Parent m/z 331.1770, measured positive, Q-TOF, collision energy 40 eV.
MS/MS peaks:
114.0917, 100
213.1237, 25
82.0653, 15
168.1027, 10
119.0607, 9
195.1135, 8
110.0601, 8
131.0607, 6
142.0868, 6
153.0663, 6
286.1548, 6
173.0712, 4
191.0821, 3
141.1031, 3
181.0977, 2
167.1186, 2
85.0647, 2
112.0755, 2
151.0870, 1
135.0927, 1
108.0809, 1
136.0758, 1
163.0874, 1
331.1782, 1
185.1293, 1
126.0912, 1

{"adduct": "[M+H]+", "formula": "C17H22N4O3", "smiles": "COCC1(C(N)=O)CCCN1C(=O)CCn1cnc2ccccc21", "name": "1-[3-(1H-1,3-benzodiazol-1-yl)propanoyl]-2-(methoxymethyl)pyrrolidine-2-carboxamide"}
